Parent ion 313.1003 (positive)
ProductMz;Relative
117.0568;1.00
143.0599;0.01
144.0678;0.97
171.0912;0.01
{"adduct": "[M+H]+", "candidate_formulas": "C9H17F5N2O2S (-0.2 ppm), C17H16N2O2S (-0.7 ppm), C10H13FN8OS (+4.2 ppm), C14H17FN2O3S (-4.4 ppm); 29 CHNOPSFCl formulas within 5 ppm", "formula": "C17H16N2O2S", "precursor_ion": "C17H17N2O2S+", "smiles": "Cc1ccc(S(=O)(=O)Nc2cnc3ccccc3c2)cc1C", "instrument": "Orbitrap ID-X", "collision_energy": "NCE 60%"}
